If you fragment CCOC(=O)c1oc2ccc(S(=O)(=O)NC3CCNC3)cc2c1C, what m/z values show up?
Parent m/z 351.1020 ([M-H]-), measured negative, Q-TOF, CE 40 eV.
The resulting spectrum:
- ABUNDANT, 30-100%: 131.050 / 176.999 / 203.069 / 218.082 / 254.014 / 282.043 / 351.100
- LESS ABUNDANT, 5-30%: 175.991 / 178.982 / 250.027 / 257.089 / 279.086
Collision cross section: 194.9
